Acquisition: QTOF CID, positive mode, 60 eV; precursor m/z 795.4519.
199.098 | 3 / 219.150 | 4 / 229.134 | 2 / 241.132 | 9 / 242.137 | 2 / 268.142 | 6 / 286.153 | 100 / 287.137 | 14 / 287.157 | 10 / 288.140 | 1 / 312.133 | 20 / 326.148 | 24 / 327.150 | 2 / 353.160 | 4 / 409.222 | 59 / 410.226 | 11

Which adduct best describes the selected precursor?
[2M+Na]+
Which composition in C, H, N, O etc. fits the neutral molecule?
C21H30N4O3
Fragmentation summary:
409.222 C21H30N4NaO3+, 286.153 C14H21N3NaO2+, 241.132 C13H18N2NaO+
Write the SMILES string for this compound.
Cc1cc(C)c(NC(=O)CN(C)CC(=O)Nc2cc(C(C)(C)C)no2)c(C)c1
